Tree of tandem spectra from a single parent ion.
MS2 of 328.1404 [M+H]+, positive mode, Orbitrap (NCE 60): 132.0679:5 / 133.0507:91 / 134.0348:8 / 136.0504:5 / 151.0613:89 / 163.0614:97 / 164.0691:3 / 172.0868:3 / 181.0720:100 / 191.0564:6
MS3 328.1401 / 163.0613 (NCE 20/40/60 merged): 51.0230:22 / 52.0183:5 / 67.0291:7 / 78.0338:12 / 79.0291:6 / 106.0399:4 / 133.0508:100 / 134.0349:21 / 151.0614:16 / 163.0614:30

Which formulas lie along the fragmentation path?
C16H18N5O3+, minus C9H11NO2 gives C7H7N4O+
Formula: C16H17N5O3
Smiles: O=C(Cn1cnc2c(cnn2C)c1=O)Nc1ccccc1OCC
